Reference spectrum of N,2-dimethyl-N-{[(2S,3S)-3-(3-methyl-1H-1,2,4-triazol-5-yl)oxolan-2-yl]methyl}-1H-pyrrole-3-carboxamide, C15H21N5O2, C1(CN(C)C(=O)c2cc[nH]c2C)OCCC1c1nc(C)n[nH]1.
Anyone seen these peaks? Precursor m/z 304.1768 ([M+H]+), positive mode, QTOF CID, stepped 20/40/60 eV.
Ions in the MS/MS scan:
# Ion m/z, int
80.0510, 3
108.0453, 68
122.0720, 3
123.0798, 2
124.0878, 13
136.0878, 4
138.1036, 5
166.0984, 72
197.1409, 100
304.1777, 19
CCS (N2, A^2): 172.3
